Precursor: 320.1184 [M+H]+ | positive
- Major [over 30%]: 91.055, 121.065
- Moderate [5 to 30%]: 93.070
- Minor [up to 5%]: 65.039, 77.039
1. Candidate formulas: C14H17N5O2S (+2.6 ppm), C13H22ClN3O2S (-3.1 ppm), C9H17F4N5OS (+6.7 ppm), C11H23F2NO3S2 (+7.5 ppm), C18H19ClFNO (-8.8 ppm); 53 CHNOPSFCl formulas within 10 ppm
2. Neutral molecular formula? C14H17N5O2S
3. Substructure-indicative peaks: 91.055 = benzyl/tropylium, 77.039 = phenyl
4. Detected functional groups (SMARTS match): amide, methoxy, thioether, benzene ring
5. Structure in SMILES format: COc1ccccc1CNC(=O)CSc1nnnn1C1CC1
6. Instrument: Bruker timsTOF Pro 2
7. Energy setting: 40 eV
8. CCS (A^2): 176.4
